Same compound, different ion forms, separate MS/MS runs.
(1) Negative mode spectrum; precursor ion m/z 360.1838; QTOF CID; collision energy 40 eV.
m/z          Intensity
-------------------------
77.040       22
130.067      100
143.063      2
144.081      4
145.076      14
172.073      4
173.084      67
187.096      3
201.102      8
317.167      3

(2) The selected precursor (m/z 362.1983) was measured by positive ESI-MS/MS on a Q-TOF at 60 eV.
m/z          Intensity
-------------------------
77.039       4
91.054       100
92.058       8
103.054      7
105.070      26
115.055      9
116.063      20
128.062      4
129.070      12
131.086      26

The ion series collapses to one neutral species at 361.1911 from 360.1838 as [M-H]-, 361.1910 from 362.1983 as [M+H]+.
Molecular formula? C21H23N5O. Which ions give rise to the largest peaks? from the [M-H]- precursor, 173.084 C9H9N4-; 172.073 C9H8N4-; 144.081 C10H10N-; 130.067 C9H8N-; 77.040 C6H5-. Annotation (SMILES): Cc1ccc(Cc2nnn(CC(=O)NC(c3ccccc3)C3CC3)n2)cc1. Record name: N-[cyclopropyl(phenyl)methyl]-2-{5-[(4-methylphenyl)methyl]-2H-1,2,3,4-tetrazol-2-yl}acetamide.
